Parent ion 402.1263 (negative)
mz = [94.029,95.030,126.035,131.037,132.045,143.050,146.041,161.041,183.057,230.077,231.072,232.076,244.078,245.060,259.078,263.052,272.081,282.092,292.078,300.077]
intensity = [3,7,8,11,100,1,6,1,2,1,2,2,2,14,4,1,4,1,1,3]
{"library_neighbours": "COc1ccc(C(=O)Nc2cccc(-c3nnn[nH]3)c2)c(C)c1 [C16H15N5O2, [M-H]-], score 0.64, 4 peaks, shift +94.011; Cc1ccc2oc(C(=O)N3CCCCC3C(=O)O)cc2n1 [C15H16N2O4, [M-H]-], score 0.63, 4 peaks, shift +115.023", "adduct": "[M-H]-", "candidate_formulas": "C17H23ClF5NO2 (-0.4 ppm), C23H18FN3O3 (+0.9 ppm), C16H23FN3O6P (+6.8 ppm), C14H25F3N3O3PS (+7.3 ppm), C14H30ClN3O4S2 (-7.6 ppm); 150 CHNOPSFCl formulas within 10 ppm", "formula": "C23H18FN3O3", "fragments": "132.045 C8H6NO-; 131.037 C8H5NO-; 95.030 C6H4F-", "smiles": "Cc1ccc(O)c(-c2n[nH]c3c2C(c2ccccc2F)N(Cc2ccco2)C3=O)c1", "name": "4-(2-fluorophenyl)-5-[(furan-2-yl)methyl]-3-(2-hydroxy-5-methylphenyl)-1H,4H,5H,6H-pyrrolo[3,4-c]pyrazol-6-one", "instrument": "Bruker timsTOF Pro 2", "collision_energy": "60 eV", "ccs": "193.4"}
